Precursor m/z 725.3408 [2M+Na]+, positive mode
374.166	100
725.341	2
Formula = C15H24F3N3O3
Instrument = Bruker timsTOF Pro 2
Collision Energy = stepped 20/40/60 eV
Ccs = 248.5
